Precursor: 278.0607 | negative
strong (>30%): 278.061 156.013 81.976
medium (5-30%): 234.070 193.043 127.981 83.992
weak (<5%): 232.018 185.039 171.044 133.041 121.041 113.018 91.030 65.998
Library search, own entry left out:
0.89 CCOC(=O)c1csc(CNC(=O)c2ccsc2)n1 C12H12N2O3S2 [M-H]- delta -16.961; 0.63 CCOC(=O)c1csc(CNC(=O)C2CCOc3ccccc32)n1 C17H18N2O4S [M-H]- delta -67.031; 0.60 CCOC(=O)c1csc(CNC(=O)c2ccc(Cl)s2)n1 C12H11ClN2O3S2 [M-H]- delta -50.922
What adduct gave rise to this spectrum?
[M-H]-
Top-ranked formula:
C12H13N3O3S
Exercise: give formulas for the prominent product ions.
234.070 C11H12N3OS-; 156.013 C6H6NO2S-; 127.981 C4H2NO2S-; 83.992 C3H2NS-; 81.976 C3NS-
What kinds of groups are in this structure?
ester, amide, thiazole
What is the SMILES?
s1cc(C(=O)OCC)nc1CNC(=O)c1ccc[nH]1
MS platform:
Bruker timsTOF Pro 2
CE:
20/40/60 eV combined
CCS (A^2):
170.3
